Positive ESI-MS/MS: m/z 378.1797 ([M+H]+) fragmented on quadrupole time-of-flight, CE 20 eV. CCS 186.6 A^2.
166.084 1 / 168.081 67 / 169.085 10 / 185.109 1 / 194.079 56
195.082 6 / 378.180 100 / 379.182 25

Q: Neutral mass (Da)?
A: 377.1715
Q: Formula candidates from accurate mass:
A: C15H28N3O6P (+2.3 ppm), C20H22F3N3O (+2.5 ppm), C14H24F5N3O3 (-3.6 ppm), C14H25ClFN7O2 (-4.8 ppm), C19H30Cl2FNO (+9.5 ppm); 70 CHNOPSFCl formulas within 10 ppm
Q: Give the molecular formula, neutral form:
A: C20H22F3N3O
Q: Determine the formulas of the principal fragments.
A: 194.079 C8H11F3NO+
Q: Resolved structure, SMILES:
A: O=C(NC(c1ccccc1)c1ccccn1)C1CCN(CC(F)(F)F)CC1
